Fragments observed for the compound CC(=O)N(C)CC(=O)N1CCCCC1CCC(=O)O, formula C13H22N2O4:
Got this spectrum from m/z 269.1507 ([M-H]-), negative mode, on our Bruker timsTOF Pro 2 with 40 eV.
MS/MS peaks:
mz RelativeIntensity
156.1028 999
138.0921 158
110.0975 151
183.1504 38
112.0397 30
136.0756 21
97.0175 20
